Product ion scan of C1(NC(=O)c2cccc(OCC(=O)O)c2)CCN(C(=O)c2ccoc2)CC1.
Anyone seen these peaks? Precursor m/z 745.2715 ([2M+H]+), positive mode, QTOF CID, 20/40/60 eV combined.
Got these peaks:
95.0133 3 C5H3O2+
177.1049 3
178.0879 6 C10H12NO2+
179.0341 45 C9H7O4+
373.1398 100 C19H21N2O6+
